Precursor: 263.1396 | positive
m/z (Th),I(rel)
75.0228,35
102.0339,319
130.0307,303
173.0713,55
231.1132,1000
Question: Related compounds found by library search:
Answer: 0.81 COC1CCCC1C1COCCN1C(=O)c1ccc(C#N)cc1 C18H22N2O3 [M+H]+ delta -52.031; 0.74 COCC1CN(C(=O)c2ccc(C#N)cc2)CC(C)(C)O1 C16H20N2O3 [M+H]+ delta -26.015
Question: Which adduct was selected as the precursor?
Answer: [M+H]+
Question: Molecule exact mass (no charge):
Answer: 262.1317
Question: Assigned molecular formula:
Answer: C14H18N2O3
Question: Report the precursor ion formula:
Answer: C14H19N2O3+
Question: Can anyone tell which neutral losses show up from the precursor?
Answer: CH4O (methanol) to 231.1132
Question: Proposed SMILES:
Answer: COCCN(CCOC)C(=O)c1cccc(C#N)c1
Question: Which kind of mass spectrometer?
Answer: Bruker timsTOF Pro 2
Question: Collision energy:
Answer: stepped 20/40/60 eV
Question: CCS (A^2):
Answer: 160.8
